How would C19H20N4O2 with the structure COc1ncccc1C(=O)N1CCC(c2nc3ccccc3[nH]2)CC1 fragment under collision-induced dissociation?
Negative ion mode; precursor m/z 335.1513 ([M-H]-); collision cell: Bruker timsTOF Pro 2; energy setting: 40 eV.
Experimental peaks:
- big peaks [> 30 %]: 94.0300 [C5H4NO-], 171.0934 [C11H11N2-], 183.0934 [C12H11N2-], 335.1528 [C19H19N4O2-]
- mid-size peaks [5–30 %]: 137.0353 [C6H5N2O2-], 156.0695 [C10H8N2-], 163.0512 [C8H7N2O2-], 198.1043 [C12H12N3-]
